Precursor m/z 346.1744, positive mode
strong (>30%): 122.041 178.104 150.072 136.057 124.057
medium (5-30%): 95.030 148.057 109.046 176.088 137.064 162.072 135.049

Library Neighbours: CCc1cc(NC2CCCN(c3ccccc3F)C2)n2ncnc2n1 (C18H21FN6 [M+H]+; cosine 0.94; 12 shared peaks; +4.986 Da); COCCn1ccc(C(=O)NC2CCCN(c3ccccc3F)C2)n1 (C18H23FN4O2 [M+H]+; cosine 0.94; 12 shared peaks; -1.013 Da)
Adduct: [M+H]+
Formula: C16H22F3N3O2
Smiles: O=C(NC1CCCN(c2ccccc2F)C1)N(CCO)CC(F)F
Instrument: Bruker timsTOF Pro 2
Collision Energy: 60 eV
Ccs: 174.5
